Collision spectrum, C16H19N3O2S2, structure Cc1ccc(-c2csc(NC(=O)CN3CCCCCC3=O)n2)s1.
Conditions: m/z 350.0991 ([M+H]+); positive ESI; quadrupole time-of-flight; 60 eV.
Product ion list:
large (above 30% of base peak): 98.097 [C6H12N+]
medium (5-30%): 81.071 [C6H9+]	126.092 [C7H12NO+]	154.087 [C8H12NO2+]
small (below 5%): 108.082 [C7H10N+]	111.027	154.999	197.021 [C8H9N2S2+]
